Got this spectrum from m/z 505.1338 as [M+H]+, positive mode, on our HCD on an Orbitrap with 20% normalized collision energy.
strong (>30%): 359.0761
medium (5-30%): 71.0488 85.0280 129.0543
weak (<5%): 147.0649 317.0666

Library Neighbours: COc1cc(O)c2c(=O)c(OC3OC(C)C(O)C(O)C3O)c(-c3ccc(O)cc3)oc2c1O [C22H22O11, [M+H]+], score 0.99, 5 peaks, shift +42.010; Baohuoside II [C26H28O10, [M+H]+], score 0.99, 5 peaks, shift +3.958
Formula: C24H24O12
Smiles: COc1cc(O)c2c(=O)c(OC3OC(C)C(O)C(O)C3O)c(-c3ccc(O)cc3)oc2c1OC(C)=O
